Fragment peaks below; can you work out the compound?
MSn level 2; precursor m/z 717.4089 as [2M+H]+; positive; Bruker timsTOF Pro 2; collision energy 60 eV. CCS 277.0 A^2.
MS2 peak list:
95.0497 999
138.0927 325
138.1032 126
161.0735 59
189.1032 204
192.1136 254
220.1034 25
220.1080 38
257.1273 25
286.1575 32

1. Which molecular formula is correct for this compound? C19H26N4O3
2. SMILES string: CCN(Cc1occc1C)C(=O)C1CC(=O)N(C)C1c1cnn(C)c1C
